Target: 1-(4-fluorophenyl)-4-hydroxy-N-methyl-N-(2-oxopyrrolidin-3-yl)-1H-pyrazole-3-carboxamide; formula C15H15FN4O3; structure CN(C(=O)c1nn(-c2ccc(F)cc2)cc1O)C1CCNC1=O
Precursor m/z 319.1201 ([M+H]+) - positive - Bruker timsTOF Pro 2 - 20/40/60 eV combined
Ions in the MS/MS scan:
mz;INTENSITY %
95.0299;17
115.0874;8
122.0409;22
123.0398;3
150.0357;2
205.0418;100
262.0994;2
319.1203;19
